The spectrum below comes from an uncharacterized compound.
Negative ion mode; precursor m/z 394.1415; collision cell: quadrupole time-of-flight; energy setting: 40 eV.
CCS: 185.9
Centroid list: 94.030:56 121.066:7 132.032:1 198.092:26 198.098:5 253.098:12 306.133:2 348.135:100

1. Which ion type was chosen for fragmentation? [M+HCOO]-
2. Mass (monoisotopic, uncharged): 349.1426
3. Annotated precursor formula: C21H20N3O5-
4. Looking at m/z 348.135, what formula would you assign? C20H18N3O3-
5. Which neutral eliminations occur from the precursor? CH2O2 (formic acid from the adduct) to 348.135
6. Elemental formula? C20H19N3O3
7. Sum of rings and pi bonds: 13
8. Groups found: amide, benzene ring, pyridine
9. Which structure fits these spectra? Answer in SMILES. c1(Oc2ccc(C)c(C)c2)cc(CNC(=O)c2cc[nH]c(=O)c2)ccn1
10. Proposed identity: N-{[2-(3,4-dimethylphenoxy)pyridin-4-yl]methyl}-2-oxo-1,2-dihydropyridine-4-carboxamide
